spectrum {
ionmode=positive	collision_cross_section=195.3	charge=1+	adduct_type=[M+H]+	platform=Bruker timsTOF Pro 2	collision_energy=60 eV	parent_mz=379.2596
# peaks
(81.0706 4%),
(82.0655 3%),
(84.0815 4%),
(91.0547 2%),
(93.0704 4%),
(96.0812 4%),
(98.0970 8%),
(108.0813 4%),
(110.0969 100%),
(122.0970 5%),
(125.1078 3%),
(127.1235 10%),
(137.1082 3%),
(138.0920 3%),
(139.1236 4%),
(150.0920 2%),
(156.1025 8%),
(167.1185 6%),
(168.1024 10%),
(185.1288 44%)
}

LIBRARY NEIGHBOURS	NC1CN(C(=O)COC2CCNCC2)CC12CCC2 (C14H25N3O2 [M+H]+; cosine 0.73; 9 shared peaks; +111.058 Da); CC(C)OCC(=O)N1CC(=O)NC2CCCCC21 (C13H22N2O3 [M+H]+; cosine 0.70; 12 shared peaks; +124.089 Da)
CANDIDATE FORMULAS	C21H34N2O4 (+1.2 ppm), C16H35ClN6O2 (+3.5 ppm), C19H39FN2S2 (-4.1 ppm), C24H36ClF (+8.9 ppm); 28 CHNOPSFCl formulas within 10 ppm
FORMULA	C21H34N2O4
DIAGNOSTIC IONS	84.0815 = tetrahydropyridinium (piperidine type)
RDBE	6
SMILES	O=C(COC1CCCC1)N1CC2CCCN(C(=O)COC3CCCC3)C2C1
